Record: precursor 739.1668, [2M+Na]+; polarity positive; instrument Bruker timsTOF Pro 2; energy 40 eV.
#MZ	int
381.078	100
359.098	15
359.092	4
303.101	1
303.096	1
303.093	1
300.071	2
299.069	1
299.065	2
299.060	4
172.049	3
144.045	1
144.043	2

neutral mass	358.0877
formula	C17H12F2N4O3
smiles	COC(=O)c1cc(NC(=O)c2cn(-c3ccccc3)nn2)c(F)cc1F
